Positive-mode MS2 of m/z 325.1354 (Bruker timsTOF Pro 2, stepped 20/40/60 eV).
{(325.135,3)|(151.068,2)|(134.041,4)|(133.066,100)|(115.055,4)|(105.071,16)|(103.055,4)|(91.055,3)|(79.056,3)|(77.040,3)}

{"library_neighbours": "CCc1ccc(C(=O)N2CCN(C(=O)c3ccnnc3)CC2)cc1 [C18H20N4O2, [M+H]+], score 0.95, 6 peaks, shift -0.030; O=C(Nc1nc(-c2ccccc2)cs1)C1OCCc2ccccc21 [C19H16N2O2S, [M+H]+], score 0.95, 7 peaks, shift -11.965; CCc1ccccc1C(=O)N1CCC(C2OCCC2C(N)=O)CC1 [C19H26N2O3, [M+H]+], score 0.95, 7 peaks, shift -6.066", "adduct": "[M+H]+", "formula": "C19H17FN2O2", "precursor_ion": "C19H18FN2O2+", "fragments": "134.041 C8H5FN+", "rdbe": "12", "name": "N-[(5-cyano-2-fluorophenyl)methyl]-2-(3,4-dihydro-1H-2-benzopyran-1-yl)acetamide", "smiles": "N#Cc1ccc(F)c(CNC(=O)CC2OCCc3ccccc32)c1"}
